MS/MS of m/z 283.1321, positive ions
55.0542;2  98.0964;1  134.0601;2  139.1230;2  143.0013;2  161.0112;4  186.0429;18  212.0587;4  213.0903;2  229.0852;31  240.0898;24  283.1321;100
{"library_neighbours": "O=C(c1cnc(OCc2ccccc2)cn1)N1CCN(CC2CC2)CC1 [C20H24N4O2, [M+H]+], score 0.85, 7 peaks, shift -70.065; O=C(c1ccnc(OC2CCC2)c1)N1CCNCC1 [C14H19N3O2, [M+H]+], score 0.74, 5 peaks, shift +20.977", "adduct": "[M+H]+", "formula": "C13H19ClN4O", "fragments": "240.0898 C11H15ClN3O+; 229.0852 C9H14ClN4O+; 212.0587 C9H11ClN3O+; 186.0429 C7H9ClN3O+", "instrument": "Orbitrap ID-X", "collision_energy": "20% (normalized)"}
